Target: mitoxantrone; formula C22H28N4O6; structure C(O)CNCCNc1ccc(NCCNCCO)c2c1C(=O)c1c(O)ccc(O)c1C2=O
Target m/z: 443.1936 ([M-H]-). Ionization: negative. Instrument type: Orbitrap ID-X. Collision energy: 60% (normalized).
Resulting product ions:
254.045 | 19; 263.045 | 14; 264.053 | 18; 277.061 | 32; 291.076 | 14; 295.072 | 100
